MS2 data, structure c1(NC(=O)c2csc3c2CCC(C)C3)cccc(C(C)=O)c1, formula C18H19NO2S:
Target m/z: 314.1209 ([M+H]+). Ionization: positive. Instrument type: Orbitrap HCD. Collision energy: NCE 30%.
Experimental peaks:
STRONG [above 30% of base peak] at m/z 153.0731 [C9H13S+] 179.0525 [C10H11OS+].
MEDIUM [5-30%] at m/z 97.0105 [C5H5S+] 162.0549 [C9H8NO2+] 314.1208 [C18H20NO2S+].
